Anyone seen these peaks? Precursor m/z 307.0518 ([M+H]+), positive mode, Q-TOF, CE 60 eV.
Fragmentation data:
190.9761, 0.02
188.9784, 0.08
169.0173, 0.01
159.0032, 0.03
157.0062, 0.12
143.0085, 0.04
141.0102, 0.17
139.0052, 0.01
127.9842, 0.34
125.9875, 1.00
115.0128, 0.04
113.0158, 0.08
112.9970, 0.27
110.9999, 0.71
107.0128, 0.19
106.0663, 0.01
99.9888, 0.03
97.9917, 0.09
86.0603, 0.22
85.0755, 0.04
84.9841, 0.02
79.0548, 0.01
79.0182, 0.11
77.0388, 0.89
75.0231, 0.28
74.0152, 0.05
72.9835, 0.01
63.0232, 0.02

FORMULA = C11H15ClN2O4S
RDBE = 5
GROUPS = amide, methoxy, sulfonamide, benzene ring, aryl chloride
SMILES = S(=O)(=O)(NCCNC(C)=O)c1ccc(OC)c(Cl)c1
